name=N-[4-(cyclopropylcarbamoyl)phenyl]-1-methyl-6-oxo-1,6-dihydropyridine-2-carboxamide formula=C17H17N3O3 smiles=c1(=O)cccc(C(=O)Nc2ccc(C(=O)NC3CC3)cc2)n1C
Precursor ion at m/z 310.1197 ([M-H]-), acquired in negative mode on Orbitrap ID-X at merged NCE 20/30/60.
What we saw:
large: m/z 108.0452 [C6H6NO-]	201.0663 [C11H9N2O2-]	310.1192 [C17H16N3O3-]
medium: m/z 41.9983 [CNO-]	80.0267	92.0504 [C6H6N-]	118.0299 [C7H4NO-]
small: m/z 81.0345
